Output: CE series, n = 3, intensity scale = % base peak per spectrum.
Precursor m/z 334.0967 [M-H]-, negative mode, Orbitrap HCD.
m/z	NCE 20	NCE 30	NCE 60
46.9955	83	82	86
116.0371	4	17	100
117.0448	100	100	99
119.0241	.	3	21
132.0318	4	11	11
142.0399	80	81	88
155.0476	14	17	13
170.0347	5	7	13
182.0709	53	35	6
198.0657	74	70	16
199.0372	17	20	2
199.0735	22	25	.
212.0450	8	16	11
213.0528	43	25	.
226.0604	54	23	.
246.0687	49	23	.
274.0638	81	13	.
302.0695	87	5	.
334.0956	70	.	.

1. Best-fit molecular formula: C14H17N5O3S
2. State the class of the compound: Amino acids, peptides, and analogues
3. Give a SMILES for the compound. COC(=O)C(CCSC)NC(=O)c1cccc(-n2cnnn2)c1
